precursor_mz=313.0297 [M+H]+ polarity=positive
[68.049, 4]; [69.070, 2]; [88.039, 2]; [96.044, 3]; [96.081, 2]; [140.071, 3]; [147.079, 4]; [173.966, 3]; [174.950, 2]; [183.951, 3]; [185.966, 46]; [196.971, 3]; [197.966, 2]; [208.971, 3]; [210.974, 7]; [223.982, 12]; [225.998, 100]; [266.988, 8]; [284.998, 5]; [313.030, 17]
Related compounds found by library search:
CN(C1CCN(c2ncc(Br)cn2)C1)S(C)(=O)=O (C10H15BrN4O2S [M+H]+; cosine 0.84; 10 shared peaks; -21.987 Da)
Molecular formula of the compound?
C11H13BrN4O2
SMILES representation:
O=C1OCCN1C1CCN(c2ncc(Br)cn2)C1
Which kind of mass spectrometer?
Orbitrap ID-X
CE:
45% (normalized)
